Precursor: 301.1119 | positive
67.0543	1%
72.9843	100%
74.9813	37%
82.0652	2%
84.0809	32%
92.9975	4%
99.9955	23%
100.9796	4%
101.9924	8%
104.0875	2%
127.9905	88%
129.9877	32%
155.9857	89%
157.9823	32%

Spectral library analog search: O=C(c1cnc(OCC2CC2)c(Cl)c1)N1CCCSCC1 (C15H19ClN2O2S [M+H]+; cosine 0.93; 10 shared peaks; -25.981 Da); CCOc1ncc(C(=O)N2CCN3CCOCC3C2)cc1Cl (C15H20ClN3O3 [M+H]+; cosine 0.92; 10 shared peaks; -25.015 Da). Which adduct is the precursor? [M+H]+. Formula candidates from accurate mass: C9H15F3N4O4 (+0.3 ppm), C7H18ClFN8S (-0.5 ppm), C14H18ClFN2O2 (+1.8 ppm), C12H17FN4O2S (-3.3 ppm), C17H17ClN2O (+5.6 ppm); 41 CHNOPSFCl formulas within 10 ppm. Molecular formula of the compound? C14H18ClFN2O2. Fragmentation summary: 155.9857 C6H3ClNO2+, 84.0809 C5H10N+. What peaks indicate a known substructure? 84.0809 = tetrahydropyridinium (piperidine type). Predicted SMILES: CC(C)Oc1ncc(C(=O)N2CCCC(F)C2)cc1Cl. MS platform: Bruker timsTOF Pro 2. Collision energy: 60 eV. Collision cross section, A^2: 171.7.
